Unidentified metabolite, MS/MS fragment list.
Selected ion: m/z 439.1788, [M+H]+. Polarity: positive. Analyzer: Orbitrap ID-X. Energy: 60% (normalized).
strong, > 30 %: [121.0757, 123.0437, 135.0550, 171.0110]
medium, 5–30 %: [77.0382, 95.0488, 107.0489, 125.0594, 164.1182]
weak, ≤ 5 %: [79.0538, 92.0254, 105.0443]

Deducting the [M+H]+ adduct from the precursor gives 439.1788 - 1.0073 = 438.1715 Da.
99 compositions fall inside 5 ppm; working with C23H26N4O3S (-2.4 ppm; RDBE 13).
What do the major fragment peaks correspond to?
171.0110 C7H7O3S+, loss of C16H20N4
164.1182 C9H14N3+, loss of C14H13NO3S
121.0757 C7H9N2+, loss of C16H18N2O3S
107.0489 C7H7O+, loss of C16H20N4O2S
105.0443 C6H5N2+, loss of C17H22N2O3S
95.0488 C6H7O+, loss of C17H20N4O2S
79.0538 C6H7+, loss of C17H20N4O3S
77.0382 C6H5+, loss of C17H22N4O3S; phenyl
Observed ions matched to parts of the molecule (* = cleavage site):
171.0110 *S(=O)(=O)c1ccc(OC)cc1
164.1182 *N1CCN(c2ccccn2)CC1
107.0489 *c1ccc(OC)cc1
95.0488 *Oc1ccc(*)cc1
Verdict: COc1ccc(S(=O)(=O)Nc2ccc(CN3CCN(c4ccccn4)CC3)cc2)cc1 (formula C23H26N4O3S).
